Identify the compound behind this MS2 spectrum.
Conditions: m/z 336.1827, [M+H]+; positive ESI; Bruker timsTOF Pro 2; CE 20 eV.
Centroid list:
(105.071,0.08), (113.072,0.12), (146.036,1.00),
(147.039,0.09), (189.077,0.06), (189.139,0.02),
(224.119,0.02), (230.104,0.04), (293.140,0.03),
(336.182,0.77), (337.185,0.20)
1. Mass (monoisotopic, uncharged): 335.1746
2. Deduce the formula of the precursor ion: C19H22N5O+
3. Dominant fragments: 230.104 C11H12N5O+; 189.077 C9H9N4O+; 146.036 C7H4N3O+; 113.072 C5H9N2O+; 105.071 C8H9+
4. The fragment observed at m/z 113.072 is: C5H9N2O+
5. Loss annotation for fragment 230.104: C8H10
6. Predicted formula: C19H21N5O
7. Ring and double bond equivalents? 12
8. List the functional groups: amide; tertiary amine; benzene ring; piperazine; pyrazole; pyrimidine
9. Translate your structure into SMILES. c1(C(=O)N2CCN(Cc3cccc(C)c3)CC2)cnn2cccnc12
10. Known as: 1-[(3-methylphenyl)methyl]-4-{pyrazolo[1,5-a]pyrimidine-3-carbonyl}piperazine
